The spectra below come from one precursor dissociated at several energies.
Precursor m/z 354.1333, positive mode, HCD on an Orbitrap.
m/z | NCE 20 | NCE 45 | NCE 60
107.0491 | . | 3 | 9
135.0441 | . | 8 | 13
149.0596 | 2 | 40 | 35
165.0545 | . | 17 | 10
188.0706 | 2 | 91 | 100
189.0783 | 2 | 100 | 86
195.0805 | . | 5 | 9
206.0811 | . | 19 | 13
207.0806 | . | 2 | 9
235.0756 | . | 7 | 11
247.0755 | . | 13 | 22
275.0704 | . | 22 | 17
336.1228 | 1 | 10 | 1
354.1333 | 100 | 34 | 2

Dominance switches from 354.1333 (C20H20NO5+) to 188.0706 (C11H10NO2+) across the collision energy range.
adduct: [M]+
fragments: 275.0704 C18H11O3+, 206.0811 C11H12NO3+, 189.0783 C11H11NO2+, 188.0706 C11H10NO2+, 165.0545 C9H9O3+, 149.0596 C9H9O2+, 135.0441 C8H7O2+
formula: C20H20NO5+
name: Hydroprotopine
smiles: C[N+]12CCc3cc4c(cc3C1(O)Cc1ccc3c(c1C2)OCO3)OCO4
